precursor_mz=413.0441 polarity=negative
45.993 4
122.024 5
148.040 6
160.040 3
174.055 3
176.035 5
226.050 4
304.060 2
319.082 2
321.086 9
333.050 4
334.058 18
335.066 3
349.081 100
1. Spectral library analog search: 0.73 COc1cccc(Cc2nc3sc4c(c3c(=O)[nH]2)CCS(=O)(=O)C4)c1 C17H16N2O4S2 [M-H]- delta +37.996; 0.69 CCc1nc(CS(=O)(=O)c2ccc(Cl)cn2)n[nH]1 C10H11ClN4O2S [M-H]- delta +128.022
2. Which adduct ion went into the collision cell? [M-H]-
3. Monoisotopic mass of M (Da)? 414.0522
4. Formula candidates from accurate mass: C21H15ClO7 (+1.8 ppm), C19H14N2O7S (-1.9 ppm), C9H18ClF3N6O3S2 (-2.1 ppm), C13H20Cl2N4O5S (-4.3 ppm); 145 CHNOPSFCl formulas within 5 ppm
5. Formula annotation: C19H14N2O7S
6. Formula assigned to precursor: C19H13N2O7S-
7. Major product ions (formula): 349.081 C19H13N2O5-; 334.058 C18H10N2O5-; 321.086 C18H13N2O4-; 148.040 C8H6NO2-; 122.024 C6H4NO2-
8. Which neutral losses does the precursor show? O2S (sulfur dioxide) to 349.081
9. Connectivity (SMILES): O=C1C(=Cc2ccc([N+](=O)[O-])cc2)CS(=O)(=O)CC1=Cc1ccc([N+](=O)[O-])cc1
10. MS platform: Orbitrap ID-X
11. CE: NCE 30
